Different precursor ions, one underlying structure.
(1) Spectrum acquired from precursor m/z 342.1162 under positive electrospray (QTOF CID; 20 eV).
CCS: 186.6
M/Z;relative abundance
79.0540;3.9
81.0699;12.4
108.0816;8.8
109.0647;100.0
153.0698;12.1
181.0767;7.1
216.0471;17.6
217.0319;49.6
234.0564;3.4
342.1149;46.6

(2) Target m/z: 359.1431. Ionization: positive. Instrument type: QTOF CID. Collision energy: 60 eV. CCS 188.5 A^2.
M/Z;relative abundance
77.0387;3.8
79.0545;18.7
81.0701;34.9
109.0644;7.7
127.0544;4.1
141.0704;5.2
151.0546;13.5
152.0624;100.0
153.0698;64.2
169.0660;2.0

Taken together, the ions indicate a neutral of 358.1355 from 342.1162 as [M+H-NH3]+, 358.1358 from 359.1431 as [M+H]+.
FORMULA	C19H22N2O3S
FRAGMENTS	from the [M+H-NH3]+ precursor, 217.0319 C12H9O2S+, 216.0471 C12H10NOS+, 153.0698 C12H9+, 109.0647 C7H9O+, 81.0699 C6H9+
SMILES	NC(=O)C1CCCCC1NS(=O)(=O)c1ccc(-c2ccccc2)cc1
